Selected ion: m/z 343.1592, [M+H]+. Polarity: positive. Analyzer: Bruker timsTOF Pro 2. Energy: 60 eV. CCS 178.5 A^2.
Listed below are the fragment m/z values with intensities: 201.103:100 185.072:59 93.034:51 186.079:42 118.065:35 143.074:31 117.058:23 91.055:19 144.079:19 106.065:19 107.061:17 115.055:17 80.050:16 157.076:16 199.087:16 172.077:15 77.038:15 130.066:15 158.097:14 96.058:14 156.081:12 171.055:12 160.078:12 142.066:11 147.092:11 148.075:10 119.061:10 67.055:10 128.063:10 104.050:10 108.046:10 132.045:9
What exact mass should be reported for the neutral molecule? 342.1514
Which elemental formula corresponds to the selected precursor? C18H23N4OS+
Fragmentation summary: 201.103 C12H13N2O+, 199.087 C12H11N2O+, 186.079 C11H10N2O+, 185.072 C11H9N2O+, 172.077 C11H10NO+, 157.076 C10H9N2+, 107.061 C6H7N2+, 77.038 C6H5+
Looking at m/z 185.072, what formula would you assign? C11H9N2O+
What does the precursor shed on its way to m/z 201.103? C6H10N2S
Do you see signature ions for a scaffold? 77.038 = phenyl
What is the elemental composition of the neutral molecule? C18H22N4OS
Index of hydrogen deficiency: 10
Which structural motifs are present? tertiary amine, benzene ring, pyrazole, thiazole
Structure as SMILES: Cc1c(CN(C)CCc2nccs2)c(=O)n(-c2ccccc2)n1C
